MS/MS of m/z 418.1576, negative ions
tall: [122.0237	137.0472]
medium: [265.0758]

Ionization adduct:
[M-H]-
Candidate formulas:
C18H30ClN3O4S (+0.8 ppm), C24H22FN3O3 (+0.9 ppm), C18H23FN7O2P (+3.3 ppm), C20H31Cl2NO4 (+4.4 ppm), C18H24F3N3O5 (-4.6 ppm); 74 CHNOPSFCl formulas within 5 ppm
Predicted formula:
C24H22FN3O3
Tentative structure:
COc1ccc(OC)c(NC(=O)CCc2c(-c3ccc(F)cc3)nc3ccccn23)c1
Instrument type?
Orbitrap ID-X
Energy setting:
NCE 45
